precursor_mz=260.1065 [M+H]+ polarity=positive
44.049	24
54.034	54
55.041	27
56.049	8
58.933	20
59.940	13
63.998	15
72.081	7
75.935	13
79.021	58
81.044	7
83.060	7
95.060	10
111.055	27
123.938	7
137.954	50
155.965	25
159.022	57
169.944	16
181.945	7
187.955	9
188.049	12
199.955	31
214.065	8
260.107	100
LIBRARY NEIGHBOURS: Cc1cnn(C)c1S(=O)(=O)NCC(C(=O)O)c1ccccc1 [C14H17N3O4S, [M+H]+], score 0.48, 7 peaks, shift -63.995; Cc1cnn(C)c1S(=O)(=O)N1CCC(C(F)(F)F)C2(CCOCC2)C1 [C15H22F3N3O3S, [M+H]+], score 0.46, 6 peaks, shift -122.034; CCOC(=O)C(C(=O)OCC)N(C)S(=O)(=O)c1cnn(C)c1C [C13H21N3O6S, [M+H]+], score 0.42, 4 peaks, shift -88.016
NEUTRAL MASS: 259.0991
FORMULA: C10H17N3O3S
FRAGMENTS: 188.049 C6H10N3O2S+; 159.022 C5H7N2O2S+; 55.041 C3H5N+; 54.034 C3H4N+; 44.049 C2H6N+
GROUPS: sulfonamide; pyrazole
SMILES: CCOC1CN(S(=O)(=O)c2c(C)cnn2C)C1
INSTRUMENT: Orbitrap ID-X, MSn scans merged into one pseudo-MS2
COLLISION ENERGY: merged NCE 20/30/40/60
